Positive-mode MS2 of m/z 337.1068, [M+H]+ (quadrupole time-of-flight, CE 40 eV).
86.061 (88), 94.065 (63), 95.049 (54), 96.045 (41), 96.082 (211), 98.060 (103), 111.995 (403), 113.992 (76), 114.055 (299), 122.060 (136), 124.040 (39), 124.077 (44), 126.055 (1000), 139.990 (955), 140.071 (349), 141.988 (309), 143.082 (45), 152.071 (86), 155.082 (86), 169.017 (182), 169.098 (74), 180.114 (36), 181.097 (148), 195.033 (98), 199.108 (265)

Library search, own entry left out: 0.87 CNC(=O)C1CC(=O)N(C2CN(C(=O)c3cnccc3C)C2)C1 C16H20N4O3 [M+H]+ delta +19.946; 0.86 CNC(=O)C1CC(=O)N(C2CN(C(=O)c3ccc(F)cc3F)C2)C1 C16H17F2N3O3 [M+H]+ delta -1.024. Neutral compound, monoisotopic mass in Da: 336.0989. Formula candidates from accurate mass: C16H12F4N4 (-0.9 ppm), C10H20ClF3N4OS (-1.0 ppm), C11H18FN4O5P (-1.1 ppm), C15H17ClN4O3 (+1.8 ppm), C15H16F4O4 (+3.1 ppm); 92 CHNOPSFCl formulas within 10 ppm. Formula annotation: C15H17ClN4O3. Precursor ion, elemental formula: C15H18ClN4O3+. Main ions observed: 140.071 C7H10NO2+, 139.990 C6H3ClNO+, 126.055 C6H8NO2+, 114.055 C5H8NO2+, 111.995 C5H3ClN+. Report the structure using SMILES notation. CNC(=O)C1CC(=O)N(C2CN(C(=O)c3cncc(Cl)c3)C2)C1. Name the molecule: 1-[1-(5-chloropyridine-3-carbonyl)azetidin-3-yl]-N-methyl-5-oxopyrrolidine-3-carboxamide.
